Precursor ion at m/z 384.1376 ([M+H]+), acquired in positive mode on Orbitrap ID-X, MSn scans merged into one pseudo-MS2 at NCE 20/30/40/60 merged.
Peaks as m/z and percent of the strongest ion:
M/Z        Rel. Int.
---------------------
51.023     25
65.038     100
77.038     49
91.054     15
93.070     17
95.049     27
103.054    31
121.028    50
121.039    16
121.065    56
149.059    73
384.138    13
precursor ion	C20H22N3O3S+
diagnostic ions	77.038 = phenyl
formula	C20H21N3O3S
rdbe	12
groups	amide, benzene ring, piperidine, thiophene
smiles	CCOc1ccccc1C(=O)N1CCC(c2nnc(-c3ccsc3)o2)CC1
